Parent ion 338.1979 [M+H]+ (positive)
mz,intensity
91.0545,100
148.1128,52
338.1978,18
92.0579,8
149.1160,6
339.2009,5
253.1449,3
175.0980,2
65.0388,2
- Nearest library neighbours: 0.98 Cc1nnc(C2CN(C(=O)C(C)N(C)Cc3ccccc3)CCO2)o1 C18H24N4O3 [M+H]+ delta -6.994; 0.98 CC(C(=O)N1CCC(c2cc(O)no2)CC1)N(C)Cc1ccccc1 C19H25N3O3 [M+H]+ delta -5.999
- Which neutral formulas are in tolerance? C19H23N5O (+1.1 ppm), C13H28ClN5O3 (+7.6 ppm), C15H29ClFN3O2 (-7.7 ppm), C17H33Cl2NO (-9.8 ppm); 24 CHNOPSFCl formulas within 10 ppm
- Molecular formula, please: C19H23N5O
- Fragment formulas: 148.1128 C10H14N+, 91.0545 C7H7+
- Structure, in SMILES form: Cc1nn(C)c2ncc(NC(=O)C(C)N(C)Cc3ccccc3)cc12
- Instrument: Bruker timsTOF Pro 2
- Which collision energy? 20/40/60 eV combined
- Collision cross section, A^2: 191.5
